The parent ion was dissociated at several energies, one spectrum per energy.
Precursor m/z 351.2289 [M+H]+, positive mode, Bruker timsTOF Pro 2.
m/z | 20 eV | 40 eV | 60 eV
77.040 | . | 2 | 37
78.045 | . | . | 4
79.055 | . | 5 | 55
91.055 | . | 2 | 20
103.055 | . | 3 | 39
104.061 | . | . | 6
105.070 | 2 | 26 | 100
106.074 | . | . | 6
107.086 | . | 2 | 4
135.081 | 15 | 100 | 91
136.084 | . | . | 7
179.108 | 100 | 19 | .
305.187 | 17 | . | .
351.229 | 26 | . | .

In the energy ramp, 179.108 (C11H15O2+) starts as the base peak and 105.070 (C8H9+) ends as it.
1. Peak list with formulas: 305.187 C17H25N2O3+; 179.108 C11H15O2+; 135.081 C9H11O+; 105.070 C8H9+; 103.055 C8H7+; 91.055 C7H7+; 79.055 C6H7+; 77.040 C6H5+
2. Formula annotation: C19H30N2O4
3. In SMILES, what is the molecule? CCOCc1cc(CN2CCCC(O)(CC(=O)NC)C2)ccc1OC
